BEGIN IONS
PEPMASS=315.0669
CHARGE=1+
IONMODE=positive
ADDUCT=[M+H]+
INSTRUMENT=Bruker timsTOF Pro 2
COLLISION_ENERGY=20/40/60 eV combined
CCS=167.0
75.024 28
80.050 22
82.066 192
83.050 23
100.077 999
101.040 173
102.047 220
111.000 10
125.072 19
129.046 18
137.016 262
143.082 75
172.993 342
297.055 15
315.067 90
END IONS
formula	C14H16Cl2N2O2
smiles	C#CCC(CO)NC(=O)NC(C)c1cc(Cl)ccc1Cl
name	1-[(1R)-1-(2,5-dichlorophenyl)ethyl]-3-(1-hydroxypent-4-yn-2-yl)urea
